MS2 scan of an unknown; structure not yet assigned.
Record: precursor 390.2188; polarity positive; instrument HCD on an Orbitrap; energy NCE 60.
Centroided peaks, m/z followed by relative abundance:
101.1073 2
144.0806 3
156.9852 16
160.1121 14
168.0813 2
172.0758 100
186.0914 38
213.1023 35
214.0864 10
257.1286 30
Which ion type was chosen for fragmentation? [M+H]+. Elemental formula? C24H27N3O2. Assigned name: 3-(2-HYDROXY-7-METHYLQUINOLIN-3-YL)-N-[2-(1,2,3,4-TETRAHYDROISOQUINOLIN-2-YL)ETHYL]PROPANAMIDE. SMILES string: Cc1ccc2cc(CCC(=O)NCCN3CCc4ccccc4C3)c(=O)[nH]c2c1.
